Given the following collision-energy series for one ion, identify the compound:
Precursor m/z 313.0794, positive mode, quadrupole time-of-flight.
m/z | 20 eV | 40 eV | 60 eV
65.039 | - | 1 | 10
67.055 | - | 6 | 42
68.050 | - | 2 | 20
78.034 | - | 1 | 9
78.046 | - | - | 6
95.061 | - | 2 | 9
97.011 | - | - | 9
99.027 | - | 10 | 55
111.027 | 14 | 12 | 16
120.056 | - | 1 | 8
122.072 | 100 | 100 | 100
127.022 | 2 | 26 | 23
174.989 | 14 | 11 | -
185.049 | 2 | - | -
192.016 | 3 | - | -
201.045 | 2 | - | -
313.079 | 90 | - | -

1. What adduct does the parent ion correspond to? [M+H]+
2. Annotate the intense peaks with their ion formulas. 174.989 C6H7O2S2+; 122.072 C6H8N3+; 111.027 C6H7S+; 99.027 C5H7S+; 68.050 C4H6N+
3. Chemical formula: C12H16N4O2S2
4. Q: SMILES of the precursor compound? Cc1cc(S(=O)(=O)NC2CCCn3ncnc32)sc1C
